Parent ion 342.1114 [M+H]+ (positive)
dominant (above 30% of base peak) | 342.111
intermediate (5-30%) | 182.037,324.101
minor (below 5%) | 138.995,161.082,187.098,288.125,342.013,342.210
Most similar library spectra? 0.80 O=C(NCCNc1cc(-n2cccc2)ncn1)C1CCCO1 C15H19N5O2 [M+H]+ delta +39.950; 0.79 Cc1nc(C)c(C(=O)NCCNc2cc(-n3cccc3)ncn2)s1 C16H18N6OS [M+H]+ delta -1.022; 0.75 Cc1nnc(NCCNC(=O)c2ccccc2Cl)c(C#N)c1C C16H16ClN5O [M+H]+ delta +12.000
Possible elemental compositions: C17H16ClN5O (-0.6 ppm), C17H24ClNS2 (+0.7 ppm), C14H19N3O5S (-1.2 ppm), C22H15NO3 (-3.1 ppm), C11H20FN3O6S (-4.6 ppm); 36 CHNOPSFCl formulas within 5 ppm
Molecular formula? C17H16ClN5O
Q: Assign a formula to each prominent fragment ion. 324.101 C17H15ClN5+; 187.098 C10H11N4+; 182.037 C9H9ClNO+
What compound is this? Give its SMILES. O=C(NCCNc1cc(-n2cccc2)ncn1)c1ccccc1Cl
Instrument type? Orbitrap ID-X
Energy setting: NCE 15%
